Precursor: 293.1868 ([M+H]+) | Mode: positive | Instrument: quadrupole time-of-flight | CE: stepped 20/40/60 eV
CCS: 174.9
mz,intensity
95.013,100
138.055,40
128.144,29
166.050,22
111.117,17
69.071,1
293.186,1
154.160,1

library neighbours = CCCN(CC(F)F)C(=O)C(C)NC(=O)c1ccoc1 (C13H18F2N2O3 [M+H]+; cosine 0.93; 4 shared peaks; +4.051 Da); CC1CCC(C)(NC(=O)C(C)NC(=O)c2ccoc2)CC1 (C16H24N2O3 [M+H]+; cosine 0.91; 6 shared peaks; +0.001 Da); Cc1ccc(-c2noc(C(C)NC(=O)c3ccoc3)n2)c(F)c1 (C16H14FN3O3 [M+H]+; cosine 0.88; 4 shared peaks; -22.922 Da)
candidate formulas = C9H24N8OS (+0.5 ppm), C16H24N2O3 (+2.8 ppm), C15H29ClO3 (-3.4 ppm); 14 CHNOPSFCl formulas within 10 ppm
formula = C16H24N2O3
precursor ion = C16H25N2O3+
rdbe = 6
smiles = CC(NC(=O)c1ccoc1)C(=O)NC1CCCCCCC1
name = N-cyclooctyl-2-[(furan-3-yl)formamido]propanamide
